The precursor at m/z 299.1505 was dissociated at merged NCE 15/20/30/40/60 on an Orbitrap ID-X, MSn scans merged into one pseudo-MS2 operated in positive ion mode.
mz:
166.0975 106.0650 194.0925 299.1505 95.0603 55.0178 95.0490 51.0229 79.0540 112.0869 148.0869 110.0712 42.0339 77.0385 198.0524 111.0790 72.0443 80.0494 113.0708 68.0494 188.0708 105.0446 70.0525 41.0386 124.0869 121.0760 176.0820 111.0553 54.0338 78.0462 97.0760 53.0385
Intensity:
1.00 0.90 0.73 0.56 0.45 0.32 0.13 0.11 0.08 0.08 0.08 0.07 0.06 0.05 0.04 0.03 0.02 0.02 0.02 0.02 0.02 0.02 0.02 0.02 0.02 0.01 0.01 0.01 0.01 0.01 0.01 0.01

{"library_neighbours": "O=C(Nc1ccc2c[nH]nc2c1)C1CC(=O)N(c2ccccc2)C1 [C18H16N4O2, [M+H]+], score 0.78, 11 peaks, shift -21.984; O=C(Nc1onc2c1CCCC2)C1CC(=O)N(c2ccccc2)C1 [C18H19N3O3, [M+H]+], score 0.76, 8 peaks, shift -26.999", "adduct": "[M+H]+", "formula": "C16H18N4O2", "precursor_ion": "C16H19N4O2+", "fragments": "194.0925 C9H12N3O2+, 166.0975 C8H12N3O+, 112.0869 C5H10N3+, 106.0650 C7H8N+, 95.0603 C5H7N2+, 79.0540 C6H7+, 55.0178 C3H3O+, 51.0229 C4H3+", "diagnostic_ions": "77.0385 = phenyl", "smiles": "Cc1n[nH]c(C)c1NC(=O)C1CC(=O)N(c2ccccc2)C1"}
